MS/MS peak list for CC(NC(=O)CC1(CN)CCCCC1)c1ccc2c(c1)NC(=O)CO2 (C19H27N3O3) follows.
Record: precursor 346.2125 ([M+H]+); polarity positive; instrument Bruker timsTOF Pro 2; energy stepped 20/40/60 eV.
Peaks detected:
346.2135 -- 22 = C19H28N3O3+
176.0714 -- 100 = C10H10NO2+
171.1499 -- 3 = C9H19N2O+
154.1235 -- 24 = C9H16NO+
148.0766 -- 11 = C9H10NO+
137.0972 -- 4 = C9H13O+
120.0818 -- 3 = C8H10N+
119.0499 -- 6 = C8H7O+
106.0662 -- 3 = C7H8N+
95.0865 -- 3 = C7H11+
91.0552 -- 7 = C7H7+
Collision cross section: 193.8
